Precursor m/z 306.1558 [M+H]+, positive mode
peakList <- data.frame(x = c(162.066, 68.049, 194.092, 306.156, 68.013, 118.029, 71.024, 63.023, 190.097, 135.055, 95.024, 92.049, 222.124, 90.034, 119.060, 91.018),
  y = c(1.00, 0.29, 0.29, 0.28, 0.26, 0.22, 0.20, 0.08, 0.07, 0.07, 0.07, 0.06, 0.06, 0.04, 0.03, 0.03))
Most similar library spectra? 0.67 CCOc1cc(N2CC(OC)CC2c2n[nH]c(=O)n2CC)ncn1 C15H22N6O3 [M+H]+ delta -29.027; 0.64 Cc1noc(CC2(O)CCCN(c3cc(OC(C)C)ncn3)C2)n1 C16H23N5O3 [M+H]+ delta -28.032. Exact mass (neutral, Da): 305.1488. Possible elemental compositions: C14H27NO2S2 (+0.7 ppm), C14H19N5O3 (-0.9 ppm), C9H19F4N5O2 (+3.4 ppm), C9H22F3N5OS (-3.9 ppm), C14H22ClF2N3 (+4.9 ppm); 11 CHNOPSFCl formulas within 5 ppm. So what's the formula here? C14H19N5O3. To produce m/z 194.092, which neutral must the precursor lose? C5H8N2O. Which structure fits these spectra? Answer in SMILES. CCOc1cc(N2CC(OC)CC2c2nnc(C)o2)ncn1. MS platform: Orbitrap ID-X, MSn scans merged into one pseudo-MS2. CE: NCE 20/30/40/45/60 merged.
